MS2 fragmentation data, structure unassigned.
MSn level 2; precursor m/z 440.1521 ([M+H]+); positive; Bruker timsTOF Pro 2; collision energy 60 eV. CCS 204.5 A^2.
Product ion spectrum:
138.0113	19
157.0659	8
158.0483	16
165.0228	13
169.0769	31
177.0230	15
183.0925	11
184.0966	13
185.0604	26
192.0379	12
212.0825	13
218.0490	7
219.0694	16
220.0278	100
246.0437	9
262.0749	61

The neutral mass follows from [M+H]+ as 440.1521 - 1.0073 = 439.1448 Da.
How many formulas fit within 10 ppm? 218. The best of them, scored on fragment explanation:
C17H20ClF2N9O +0.2 ppm, 100%
C19H26ClN5O3S +0.8 ppm, 100%
C25H18FN5O2 +0.8 ppm, 100%
C20H21F4N5S -1.3 ppm, 100%
C22H19F2N5O3 -1.8 ppm, 100%
Equally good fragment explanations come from C19H26ClN5O3S and C25H18FN5O2. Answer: C19H26ClN5O3S, with +0.8 ppm error and RDBE 9.
How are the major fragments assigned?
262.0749 C13H13ClN3O+, loss of C6H14N2O2S
246.0437 C10H8N5OS+, loss of C9H19ClO2
220.0278 C10H7ClN3O+, loss of C9H20N2O2S
212.0825 C12H10N3O+, loss of C7H17ClN2O2S
183.0925 C12H11N2+, loss of C7H16ClN3O3S
169.0769 C11H9N2+, loss of C8H18ClN3O3S
Product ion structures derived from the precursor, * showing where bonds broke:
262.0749 *C(=O)Nc1cnn(-c2ccccc2Cl)c1C(C)C
220.0278 *C(=O)Nc1cnn(-c2ccccc2Cl)c1*
183.0925 *c1ccccc1-n1ncc(*)c1C(C)C
The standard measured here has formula C19H26ClN5O3S and structure CCNS(=O)(=O)C1CCN(C(=O)Nc2cnn(-c3ccccc3Cl)c2C(C)C)C1.
